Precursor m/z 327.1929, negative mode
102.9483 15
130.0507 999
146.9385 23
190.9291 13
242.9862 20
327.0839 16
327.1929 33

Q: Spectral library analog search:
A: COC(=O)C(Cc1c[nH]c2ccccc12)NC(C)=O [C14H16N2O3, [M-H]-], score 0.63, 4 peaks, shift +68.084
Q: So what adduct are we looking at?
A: [M-H]-
Q: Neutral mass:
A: 328.1998
Q: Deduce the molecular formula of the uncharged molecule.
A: C16H28N2O5
Q: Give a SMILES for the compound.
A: CCCCOC1CC(NC(=O)N2CCOC(C(=O)O)C2)C1(C)C
Q: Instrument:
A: Orbitrap ID-X
Q: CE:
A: stepped or merged NCE 20/30/60
